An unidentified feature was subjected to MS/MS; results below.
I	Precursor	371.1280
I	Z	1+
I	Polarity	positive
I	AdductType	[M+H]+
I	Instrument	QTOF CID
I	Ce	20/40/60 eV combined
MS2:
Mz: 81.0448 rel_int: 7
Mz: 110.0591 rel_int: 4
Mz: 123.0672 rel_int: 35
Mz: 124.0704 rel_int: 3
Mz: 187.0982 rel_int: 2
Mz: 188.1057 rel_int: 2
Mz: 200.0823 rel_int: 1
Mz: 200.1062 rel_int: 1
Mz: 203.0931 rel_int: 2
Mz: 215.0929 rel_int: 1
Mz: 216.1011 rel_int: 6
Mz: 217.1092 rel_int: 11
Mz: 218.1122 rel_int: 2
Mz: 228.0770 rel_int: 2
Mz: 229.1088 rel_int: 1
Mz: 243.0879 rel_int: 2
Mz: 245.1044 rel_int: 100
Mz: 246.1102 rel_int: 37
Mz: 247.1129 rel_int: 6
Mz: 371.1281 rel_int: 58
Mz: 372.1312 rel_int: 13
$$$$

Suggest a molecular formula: C19H19ClN4O2. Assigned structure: COc1cc(Cc2cnc(N)nc2N)ccc1OCc1ccc(Cl)cc1.
